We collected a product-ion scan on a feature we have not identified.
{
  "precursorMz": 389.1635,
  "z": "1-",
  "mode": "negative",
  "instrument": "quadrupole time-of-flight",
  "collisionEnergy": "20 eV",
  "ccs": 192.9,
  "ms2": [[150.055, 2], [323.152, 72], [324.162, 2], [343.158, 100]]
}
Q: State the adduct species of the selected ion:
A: [M+HCOO]-
Q: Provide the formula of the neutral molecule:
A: C18H21FN4O2
Q: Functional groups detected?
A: amide; alcohol; tertiary amine; benzene ring; pyrrolidine; pyrimidine
Q: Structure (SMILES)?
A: O=C(NCC1CC(F)CN1Cc1cncnc1)c1cccc(CO)c1
